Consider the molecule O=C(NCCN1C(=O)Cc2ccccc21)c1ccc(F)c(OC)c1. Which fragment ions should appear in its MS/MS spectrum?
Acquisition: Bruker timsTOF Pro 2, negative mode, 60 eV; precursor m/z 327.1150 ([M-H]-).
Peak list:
- Dominant [above 30% of base peak]: 132.045
- Intermediate [5-30%]: 116.050, 131.037
- Minor [below 5%]: 110.018
